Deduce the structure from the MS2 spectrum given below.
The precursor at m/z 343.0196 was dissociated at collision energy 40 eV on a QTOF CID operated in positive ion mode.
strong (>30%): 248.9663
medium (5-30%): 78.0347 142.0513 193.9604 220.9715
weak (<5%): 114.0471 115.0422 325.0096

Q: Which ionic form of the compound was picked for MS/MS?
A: [M+H]+
Q: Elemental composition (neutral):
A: C15H11BrN4O
Q: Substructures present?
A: amide; benzene ring; pyridine; pyrazole; aryl bromide
Q: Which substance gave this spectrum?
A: 4-(4-bromo-1H-pyrazol-1-yl)-N-(pyridin-2-yl)benzamide
Q: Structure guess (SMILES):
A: O=C(Nc1ccccn1)c1ccc(-n2cc(Br)cn2)cc1
